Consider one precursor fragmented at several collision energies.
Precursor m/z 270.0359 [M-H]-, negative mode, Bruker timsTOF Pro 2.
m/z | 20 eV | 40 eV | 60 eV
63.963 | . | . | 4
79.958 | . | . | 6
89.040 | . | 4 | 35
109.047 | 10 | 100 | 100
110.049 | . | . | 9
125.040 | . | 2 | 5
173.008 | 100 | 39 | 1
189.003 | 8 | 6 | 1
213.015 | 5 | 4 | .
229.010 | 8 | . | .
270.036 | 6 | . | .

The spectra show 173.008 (C7H6FO2S-) as the strongest signal at low energy, with 109.047 (C7H6F-) taking its place at high energy.
For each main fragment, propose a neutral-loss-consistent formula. 173.008 C7H6FO2S-; 109.047 C7H6F-. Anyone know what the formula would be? C10H10FN3O3S. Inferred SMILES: Cc1cc(F)ccc1S(=O)(=O)Nc1nonc1C.
